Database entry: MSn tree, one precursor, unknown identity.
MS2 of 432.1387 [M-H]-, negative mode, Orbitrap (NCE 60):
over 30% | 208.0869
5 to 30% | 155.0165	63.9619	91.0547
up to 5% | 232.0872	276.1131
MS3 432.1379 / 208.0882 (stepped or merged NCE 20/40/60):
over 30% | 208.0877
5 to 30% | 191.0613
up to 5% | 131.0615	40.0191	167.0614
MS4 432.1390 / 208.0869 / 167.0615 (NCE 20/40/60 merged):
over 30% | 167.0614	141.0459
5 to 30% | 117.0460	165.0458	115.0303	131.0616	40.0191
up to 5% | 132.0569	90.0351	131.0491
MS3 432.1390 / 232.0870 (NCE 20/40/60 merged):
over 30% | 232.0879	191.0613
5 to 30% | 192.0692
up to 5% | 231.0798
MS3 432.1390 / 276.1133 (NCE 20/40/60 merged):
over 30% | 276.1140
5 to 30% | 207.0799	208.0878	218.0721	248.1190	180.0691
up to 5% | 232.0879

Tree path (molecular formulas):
C24H22N3O3S-, minus C11H12O3S gives C13H10N3-, minus C2H3N gives C11H7N2-
C24H22N3O3S-, minus C9H12O3S gives C15H10N3-
C24H22N3O3S-, minus C7H8O2S gives C17H14N3O-
Question: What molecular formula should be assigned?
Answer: C24H23N3O3S
Question: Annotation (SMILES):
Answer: Cc1ccc(S(=O)(=O)CCCC(=O)Nc2ccccc2-c2nc3ccccc3[nH]2)cc1
